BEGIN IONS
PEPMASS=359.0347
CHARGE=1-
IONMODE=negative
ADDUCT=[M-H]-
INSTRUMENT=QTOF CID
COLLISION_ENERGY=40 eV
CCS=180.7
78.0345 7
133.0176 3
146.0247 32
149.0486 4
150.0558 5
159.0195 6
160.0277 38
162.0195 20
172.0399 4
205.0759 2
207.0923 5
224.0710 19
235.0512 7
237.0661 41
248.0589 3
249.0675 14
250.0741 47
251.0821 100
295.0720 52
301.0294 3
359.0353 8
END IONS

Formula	C16H12N2O6S
Smiles	c1(NS(=O)(=O)c2ccc3c(c2)C(=O)NC3=O)ccc(CC(=O)O)cc1
